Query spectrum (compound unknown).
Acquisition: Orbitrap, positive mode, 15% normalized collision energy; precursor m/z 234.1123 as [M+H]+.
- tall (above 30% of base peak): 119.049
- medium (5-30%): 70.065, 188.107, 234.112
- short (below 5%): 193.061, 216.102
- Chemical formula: C13H15NO3
- Proposed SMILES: Cc1cccc(C(=O)NC2(C(=O)O)CCC2)c1
